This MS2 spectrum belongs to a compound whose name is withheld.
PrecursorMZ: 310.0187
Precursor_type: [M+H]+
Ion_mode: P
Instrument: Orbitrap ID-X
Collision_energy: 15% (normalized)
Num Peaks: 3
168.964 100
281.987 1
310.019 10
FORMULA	C12H12BrN3O2
SMILES	CCOC(=O)c1cn(Cc2ccc(Br)cc2)nn1
